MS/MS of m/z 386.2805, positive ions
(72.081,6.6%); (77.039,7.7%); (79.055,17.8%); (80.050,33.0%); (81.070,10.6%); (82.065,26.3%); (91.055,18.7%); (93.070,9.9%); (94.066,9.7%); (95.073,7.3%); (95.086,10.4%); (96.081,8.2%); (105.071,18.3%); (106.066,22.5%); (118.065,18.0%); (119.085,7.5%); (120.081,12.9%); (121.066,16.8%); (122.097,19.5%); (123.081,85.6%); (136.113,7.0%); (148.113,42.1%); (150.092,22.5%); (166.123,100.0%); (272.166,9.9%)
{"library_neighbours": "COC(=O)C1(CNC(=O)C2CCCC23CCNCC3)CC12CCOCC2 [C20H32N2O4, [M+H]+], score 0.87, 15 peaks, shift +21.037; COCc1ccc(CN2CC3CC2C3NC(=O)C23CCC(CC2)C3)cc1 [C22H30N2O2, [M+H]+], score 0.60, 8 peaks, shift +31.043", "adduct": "[M+H]+", "candidate_formulas": "C23H35N3O2 (+0.8 ppm), C18H38F3N3S (-1.6 ppm), C13H36FN9OS (-4.0 ppm), C17H37F2N3O4 (-5.2 ppm), C28H35N (-9.7 ppm); 23 CHNOPSFCl formulas within 10 ppm", "formula": "C23H35N3O2", "fragments": "166.123 C10H16NO+, 150.092 C9H12NO+, 148.113 C10H14N+, 123.081 C8H11O+, 122.097 C8H12N+, 106.066 C7H8N+, 82.065 C5H8N+, 80.050 C5H6N+", "diagnostic_ions": "91.055 = benzyl/tropylium", "smiles": "COc1cccc(C(CNC(=O)C2CCCC23CCNCC3)N2CCCC2)c1", "instrument": "Bruker timsTOF Pro 2", "collision_energy": "60 eV", "ccs": "199.3"}
